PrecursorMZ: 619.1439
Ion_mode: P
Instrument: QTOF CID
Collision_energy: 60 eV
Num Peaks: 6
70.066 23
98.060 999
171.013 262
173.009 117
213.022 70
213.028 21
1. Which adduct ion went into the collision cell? [2M+H]+
2. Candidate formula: C14H13ClFN3O2
3. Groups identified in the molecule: lactam; benzene ring; aryl fluoride; aryl chloride
4. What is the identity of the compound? 6-{[3-(4-chloro-2-fluorophenyl)-1,2,4-oxadiazol-5-yl]methyl}piperidin-2-one
5. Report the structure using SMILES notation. O=C1CCCC(Cc2nc(-c3ccc(Cl)cc3F)no2)N1
